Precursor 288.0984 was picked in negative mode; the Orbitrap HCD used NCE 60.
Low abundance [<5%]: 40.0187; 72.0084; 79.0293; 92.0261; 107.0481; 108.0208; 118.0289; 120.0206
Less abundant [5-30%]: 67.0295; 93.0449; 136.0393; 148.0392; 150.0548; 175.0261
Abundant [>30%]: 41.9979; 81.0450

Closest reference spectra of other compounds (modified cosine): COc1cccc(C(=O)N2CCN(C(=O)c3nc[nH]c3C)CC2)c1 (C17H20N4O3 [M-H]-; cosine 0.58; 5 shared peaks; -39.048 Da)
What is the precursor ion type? [M-H]-
Neutral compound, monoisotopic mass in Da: 289.1063
Candidate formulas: C8H16N7O3P (+1.6 ppm), C14H15N3O4 (-2.0 ppm), C15H16FN3S (+2.7 ppm), C7H21ClN5O3P (-4.8 ppm), C7H20FN5O2S2 (+5.0 ppm); 13 CHNOPSFCl formulas within 5 ppm
Assigned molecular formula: C14H15N3O4
Detected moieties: carboxylic acid, amide, methoxy, benzene ring, imidazole
Structure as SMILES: COc1ccc(C(=O)NC(Cc2cnc[nH]2)C(=O)O)cc1
